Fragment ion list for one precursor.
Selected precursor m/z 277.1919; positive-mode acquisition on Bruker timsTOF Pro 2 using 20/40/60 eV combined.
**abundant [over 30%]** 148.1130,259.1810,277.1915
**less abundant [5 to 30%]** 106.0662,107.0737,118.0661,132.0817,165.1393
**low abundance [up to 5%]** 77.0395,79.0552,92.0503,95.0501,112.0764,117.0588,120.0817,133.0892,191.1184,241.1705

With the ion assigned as [M+H]+, the free molecule has mass 277.1919 - 1.0073 = 276.1846.
Candidates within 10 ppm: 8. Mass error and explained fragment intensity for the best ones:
C9H24N8S +0.6 ppm, 7%
C13H25FN2O3 -1.1 ppm, 18%
C16H24N2O2 +3.1 ppm, 99%
C9H21FN8O +8.6 ppm, 81%
Looks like C16H24N2O2 is the answer: fragments fit, +3.1 ppm, RDBE 6.
Peak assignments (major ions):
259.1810 C16H23N2O+, loss of water (H2O)
165.1393 C10H17N2+, loss of C6H8O2
148.1130 C10H14N+, loss of C6H11NO2
133.0892 C9H11N+, loss of C7H14NO2
132.0817 C9H10N+, loss of C7H15NO2
107.0737 C7H9N+, loss of C9H16NO2
106.0662 C7H8N+, loss of C9H17NO2
95.0501 C6H7O+, loss of C10H18N2O
Annotated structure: 3-hydroxy-3-methyl-N-[2-methyl-1-(3-methylpyridin-2-yl)propyl]cyclobutane-1-carboxamide (C16H24N2O2), Cc1cccnc1C(NC(=O)C1CC(C)(O)C1)C(C)C
